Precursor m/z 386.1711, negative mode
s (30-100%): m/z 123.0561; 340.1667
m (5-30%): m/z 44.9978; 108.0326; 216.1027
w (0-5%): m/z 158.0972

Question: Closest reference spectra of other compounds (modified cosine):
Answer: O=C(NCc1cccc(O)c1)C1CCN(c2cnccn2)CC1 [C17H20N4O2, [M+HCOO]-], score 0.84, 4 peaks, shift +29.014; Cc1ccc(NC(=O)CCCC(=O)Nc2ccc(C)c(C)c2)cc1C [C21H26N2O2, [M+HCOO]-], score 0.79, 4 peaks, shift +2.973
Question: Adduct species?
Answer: [M+HCOO]-
Question: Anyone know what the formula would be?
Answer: C19H23N3O3
Question: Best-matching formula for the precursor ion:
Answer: C20H24N3O5-
Question: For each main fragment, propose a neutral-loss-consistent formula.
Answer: 340.1667 C19H22N3O3-, 216.1027 C13H14NO2-, 123.0561 C6H7N2O-, 108.0326 C5H4N2O-
Question: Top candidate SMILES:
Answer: COc1ccc(NC(=O)NC(CC2CCOC2)c2ccccc2)cn1
Question: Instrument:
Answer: Orbitrap ID-X
Question: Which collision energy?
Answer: 20% (normalized)
